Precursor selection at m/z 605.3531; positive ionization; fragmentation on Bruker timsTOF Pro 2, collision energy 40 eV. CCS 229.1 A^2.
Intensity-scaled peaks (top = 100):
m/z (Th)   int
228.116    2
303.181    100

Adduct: [2M+H]+
Formula: C16H22N4O2
Smiles: CC(CO)N1CCCN(C(=O)c2cccc3[nH]cnc23)CC1
Name: 2-[4-(1H-1,3-benzodiazole-4-carbonyl)-1,4-diazepan-1-yl]propan-1-ol
